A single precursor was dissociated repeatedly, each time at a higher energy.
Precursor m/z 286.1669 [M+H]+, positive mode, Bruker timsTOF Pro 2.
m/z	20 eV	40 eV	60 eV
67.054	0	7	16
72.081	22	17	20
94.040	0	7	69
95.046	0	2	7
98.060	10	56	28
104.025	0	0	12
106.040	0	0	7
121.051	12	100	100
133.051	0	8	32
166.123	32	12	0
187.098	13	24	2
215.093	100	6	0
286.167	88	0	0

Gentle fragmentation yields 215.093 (C11H11N4O+) as the main ion, while stronger fragmentation makes 121.051 (C5H5N4+) the main ion.
1. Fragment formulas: 215.093 C11H11N4O+, 187.098 C10H11N4+, 166.123 C10H16NO+, 133.051 C6H5N4+, 121.051 C5H5N4+, 104.025 C5H2N3+, 98.060 C5H8NO+, 94.040 C4H4N3+
2. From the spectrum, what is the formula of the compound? C15H19N5O
3. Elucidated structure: N#Cc1ccnc(NC2CCC(C(=O)N3CCCC3)C2)n1
4. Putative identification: 2-{[(1S,3R)-3-(pyrrolidine-1-carbonyl)cyclopentyl]amino}pyrimidine-4-carbonitrile
